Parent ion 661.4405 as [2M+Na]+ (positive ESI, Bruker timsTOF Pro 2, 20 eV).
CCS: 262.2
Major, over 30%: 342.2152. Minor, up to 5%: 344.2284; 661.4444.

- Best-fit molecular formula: C18H29N3O2
- Annotate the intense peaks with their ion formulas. 342.2152 C18H29N3NaO2+
- Anyone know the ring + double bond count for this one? 6
